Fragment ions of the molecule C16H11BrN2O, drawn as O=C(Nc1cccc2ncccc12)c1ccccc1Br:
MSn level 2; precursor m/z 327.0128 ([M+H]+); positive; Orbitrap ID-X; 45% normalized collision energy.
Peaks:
144.068,0.435 C9H8N2+; 145.076,0.032 C9H9N2+; 146.060,0.877; 171.055,0.045 C10H7N2O+; 182.944,1.000 C7H4BrO+; 247.087,0.022 C16H11N2O+; 327.013,0.352 C16H12BrN2O+
